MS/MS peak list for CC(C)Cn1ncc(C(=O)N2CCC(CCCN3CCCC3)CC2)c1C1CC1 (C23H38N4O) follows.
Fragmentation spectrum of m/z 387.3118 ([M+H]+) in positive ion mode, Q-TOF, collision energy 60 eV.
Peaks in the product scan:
* moz = 107.061 ab = 100.0 id = C6H7N2+
* moz = 135.056 ab = 56.2 id = C7H7N2O+
* moz = 80.050 ab = 41.6 id = C5H6N+
* moz = 163.124 ab = 18.4 id = C10H15N2+
* moz = 191.118 ab = 10.6 id = C11H15N2O+
* moz = 108.045 ab = 3.2 id = C6H6NO+
Collision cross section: 198.2
